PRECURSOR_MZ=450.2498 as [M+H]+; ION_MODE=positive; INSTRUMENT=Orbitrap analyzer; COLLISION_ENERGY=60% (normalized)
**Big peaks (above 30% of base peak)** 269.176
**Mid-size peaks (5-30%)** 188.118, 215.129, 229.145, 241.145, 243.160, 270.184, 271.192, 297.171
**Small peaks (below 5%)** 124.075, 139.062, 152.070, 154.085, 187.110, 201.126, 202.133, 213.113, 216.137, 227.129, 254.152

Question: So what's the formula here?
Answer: C25H31N5O3
Question: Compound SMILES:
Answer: c1c(N2CCCC(C(=O)Nc3ccc(OC)cc3OC)C2)cnc2nc(CC)c(CC)nc12
Question: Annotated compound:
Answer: 1-{2,3-DIETHYLPYRIDO[2,3-B]PYRAZIN-7-YL}-N-(2,4-DIMETHOXYPHENYL)PIPERIDINE-3-CARBOXAMIDE
